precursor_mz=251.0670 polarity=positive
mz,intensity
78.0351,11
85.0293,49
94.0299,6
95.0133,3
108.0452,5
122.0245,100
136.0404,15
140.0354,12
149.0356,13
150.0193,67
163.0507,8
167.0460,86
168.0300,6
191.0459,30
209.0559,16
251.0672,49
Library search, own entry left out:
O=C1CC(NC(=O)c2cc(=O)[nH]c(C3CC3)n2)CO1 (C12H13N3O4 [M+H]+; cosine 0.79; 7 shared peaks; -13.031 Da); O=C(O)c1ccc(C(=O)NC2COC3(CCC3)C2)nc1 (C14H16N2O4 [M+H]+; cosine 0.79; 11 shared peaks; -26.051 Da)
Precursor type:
[M+H]+
Formulas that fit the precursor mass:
C10H16FO2PS (+1.8 ppm), C11H10N2O5 (+3.0 ppm), C10H15ClO5 (-4.3 ppm), C11H11ClN4O (-9.7 ppm); 25 CHNOPSFCl formulas within 10 ppm
Candidate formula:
C11H10N2O5
What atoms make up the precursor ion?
C11H11N2O5+
Note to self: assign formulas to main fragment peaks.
167.0460 C7H7N2O3+; 150.0193 C7H4NO3+; 122.0245 C6H4NO2+
What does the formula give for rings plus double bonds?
8
Which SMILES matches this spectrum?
O=C1CC(NC(=O)c2ccc(C(=O)O)cn2)CO1
MS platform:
Bruker timsTOF Pro 2
CE:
20/40/60 eV combined
Collision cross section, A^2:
153.7
